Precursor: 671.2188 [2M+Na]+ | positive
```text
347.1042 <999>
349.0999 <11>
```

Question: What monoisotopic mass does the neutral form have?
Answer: 324.1144
Question: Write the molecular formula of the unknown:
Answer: C15H20N2O4S
Question: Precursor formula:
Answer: C30H40N4NaO8S2+
Question: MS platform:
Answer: Bruker timsTOF Pro 2
Question: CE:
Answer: 20/40/60 eV combined
Question: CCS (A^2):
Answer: 248.1
